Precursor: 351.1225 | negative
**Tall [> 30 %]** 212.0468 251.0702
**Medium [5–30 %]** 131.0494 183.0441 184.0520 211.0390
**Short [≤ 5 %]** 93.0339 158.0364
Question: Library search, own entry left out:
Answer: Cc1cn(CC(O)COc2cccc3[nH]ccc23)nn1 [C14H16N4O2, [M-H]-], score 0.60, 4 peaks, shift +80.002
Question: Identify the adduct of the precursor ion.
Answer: [M-H]-
Question: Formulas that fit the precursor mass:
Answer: C22H21FOS (+0.2 ppm), C25H20S (+3.4 ppm), C21H20O5 (-3.7 ppm), C11H24ClF3N4OS (-3.9 ppm), C13H21FN2O8 (+4.5 ppm); 43 CHNOPSFCl formulas within 5 ppm
Question: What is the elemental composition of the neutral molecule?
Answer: C21H20O5
Question: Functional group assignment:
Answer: carboxylic acid, ketone, benzene ring, alkyne
Question: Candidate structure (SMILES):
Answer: C#CCOc1ccc(C(=O)c2ccc(OCCCCC(=O)O)cc2)cc1
Question: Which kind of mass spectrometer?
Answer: Orbitrap ID-X
Question: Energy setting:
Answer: NCE 15/20/60 merged
